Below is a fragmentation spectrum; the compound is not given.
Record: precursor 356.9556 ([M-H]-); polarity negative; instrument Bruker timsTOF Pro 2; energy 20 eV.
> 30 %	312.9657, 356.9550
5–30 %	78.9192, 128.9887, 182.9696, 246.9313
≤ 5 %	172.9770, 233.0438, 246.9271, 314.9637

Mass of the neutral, [M-H]- basis: 356.9556 + 1.0073 = 357.9629 Da
Allowing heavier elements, C12H11BrN2O4S fits at +1.6 ppm (RDBE 8).
Going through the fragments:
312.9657 C11H10BrN2O2S-, loss of carbon dioxide (CO2)
246.9313 C7H6BrNO2S-, loss of C5H4NO2
182.9696 C7H6BrN-, loss of C5H4NO4S
128.9887 C4H3NO2S-, loss of C8H7BrNO2
78.9192 Br-, loss of C12H10N2O4S; bromide
Assign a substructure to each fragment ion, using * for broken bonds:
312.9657 *c1cc(S(=O)(=O)Nc2ccc(C)cc2Br)c[nH]1
246.9313 *S(=O)(=O)Nc1ccc(C)cc1Br
182.9696 *Nc1ccc(C)cc1Br
128.9887 *c1cc(S(*)(=O)=O)c[nH]1
Everything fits Cc1ccc(NS(=O)(=O)c2c[nH]c(C(=O)O)c2)c(Br)c1, a C12H11BrN2O4S molecule.
